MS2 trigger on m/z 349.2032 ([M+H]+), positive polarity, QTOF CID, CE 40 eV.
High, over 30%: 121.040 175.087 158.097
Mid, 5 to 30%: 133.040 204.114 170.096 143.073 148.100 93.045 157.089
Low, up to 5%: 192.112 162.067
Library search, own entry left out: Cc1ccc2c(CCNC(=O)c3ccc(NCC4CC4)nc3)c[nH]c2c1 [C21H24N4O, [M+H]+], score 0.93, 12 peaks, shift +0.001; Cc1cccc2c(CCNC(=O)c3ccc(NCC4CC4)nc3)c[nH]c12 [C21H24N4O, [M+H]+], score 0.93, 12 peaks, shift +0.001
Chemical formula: C21H24N4O
Interpreted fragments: 204.114 C11H14N3O+; 175.087 C10H11N2O+; 158.097 C11H12N+; 148.100 C9H12N2+; 143.073 C10H9N+; 133.040 C7H5N2O+; 121.040 C6H5N2O+; 93.045 C5H5N2+
Write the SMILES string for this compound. Cc1ccc2[nH]cc(CCNC(=O)c3ccc(NCC4CC4)nc3)c2c1
